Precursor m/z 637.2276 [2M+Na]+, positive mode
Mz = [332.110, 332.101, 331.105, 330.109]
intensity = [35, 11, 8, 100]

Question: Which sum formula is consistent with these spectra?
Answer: C14H18ClN5O
Question: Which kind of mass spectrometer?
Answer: Bruker timsTOF Pro 2
Question: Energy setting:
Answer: 20 eV
Question: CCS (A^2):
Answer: 248.9
